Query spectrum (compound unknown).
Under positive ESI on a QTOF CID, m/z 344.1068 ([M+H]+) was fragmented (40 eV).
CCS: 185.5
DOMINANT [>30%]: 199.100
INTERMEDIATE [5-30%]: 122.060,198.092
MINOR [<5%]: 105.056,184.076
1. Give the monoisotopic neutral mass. 343.0991
2. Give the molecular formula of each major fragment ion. 199.100 C13H13NO+; 198.092 C13H12NO+; 122.060 C7H8NO+
3. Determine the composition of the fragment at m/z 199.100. C13H13NO+
4. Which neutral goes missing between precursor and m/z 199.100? C4H5N2O2S
5. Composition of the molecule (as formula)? C17H17N3O3S
6. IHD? 11
7. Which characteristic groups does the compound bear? aniline nitrogen, sulfonamide, benzene ring, imidazole
8. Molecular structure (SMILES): CN(c1ccc(Oc2ccccc2)cc1)S(=O)(=O)c1cn(C)cn1
